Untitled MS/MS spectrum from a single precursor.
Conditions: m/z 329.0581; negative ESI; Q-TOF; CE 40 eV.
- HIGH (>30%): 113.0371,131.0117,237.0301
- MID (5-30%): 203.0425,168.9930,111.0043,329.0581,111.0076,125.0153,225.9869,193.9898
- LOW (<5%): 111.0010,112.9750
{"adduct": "[M-H]-", "formula": "C14H13F3N2O2S", "smiles": "COCC(=O)Nc1nc(C)c(Cc2ccc(F)c(F)c2F)s1"}
